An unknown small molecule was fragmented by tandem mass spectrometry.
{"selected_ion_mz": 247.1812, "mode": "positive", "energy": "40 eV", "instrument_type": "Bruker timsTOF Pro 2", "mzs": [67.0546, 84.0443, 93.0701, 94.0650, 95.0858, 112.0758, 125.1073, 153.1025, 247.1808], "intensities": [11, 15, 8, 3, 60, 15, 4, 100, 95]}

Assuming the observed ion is [M+H-H2O]+, M is 247.1812 + 17.0033 = 264.1845 Da.
Candidates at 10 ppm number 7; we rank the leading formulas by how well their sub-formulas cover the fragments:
C15H24N2O2 +2.7 ppm, 100%
C12H25FN2O3 -1.6 ppm, 49%
C8H21FN8O +8.5 ppm, 39%
The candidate C15H24N2O2 wins on explained fragment intensity; error +2.7 ppm, RDBE 5.
What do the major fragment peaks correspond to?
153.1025 C8H13N2O+, loss of C7H10
125.1073 C7H13N2+, loss of C8H10O
112.0758 C6H10NO+, loss of C9H13N
95.0858 C7H11+, loss of C8H12N2O
93.0701 C7H9+, loss of C8H14N2O
84.0443 C4H6NO+, loss of C11H17N
67.0546 C5H7+, loss of C10H16N2O
What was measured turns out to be O=C(CC1CC2CCC1C2)NCCC1CCC(=O)N1, i.e. C15H24N2O2.
